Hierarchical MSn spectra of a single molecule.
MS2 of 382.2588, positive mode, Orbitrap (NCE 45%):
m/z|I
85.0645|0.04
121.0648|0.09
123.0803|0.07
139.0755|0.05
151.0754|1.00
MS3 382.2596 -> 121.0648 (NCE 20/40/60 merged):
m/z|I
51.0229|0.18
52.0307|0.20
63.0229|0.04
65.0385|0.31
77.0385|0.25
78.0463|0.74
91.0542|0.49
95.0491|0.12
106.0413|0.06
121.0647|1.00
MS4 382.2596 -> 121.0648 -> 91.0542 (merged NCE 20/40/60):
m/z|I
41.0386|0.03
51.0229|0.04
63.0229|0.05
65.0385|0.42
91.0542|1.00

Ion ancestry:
C21H36NO5+ -(C13H27NO4)-> C8H9O+ -(CH2O)-> C7H7+
ADDUCT: [M+H]+
FORMULA: C21H35NO5
SMILES: COc1ccc(OC)c(COCC(O)CN2C(C)(C)CC(O)CC2(C)C)c1
